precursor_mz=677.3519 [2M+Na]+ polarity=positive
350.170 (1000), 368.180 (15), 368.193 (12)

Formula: C16H21N7O
Rdbe: 10
Instrument: Bruker timsTOF Pro 2
Collision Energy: 40 eV
Ccs: 274.1
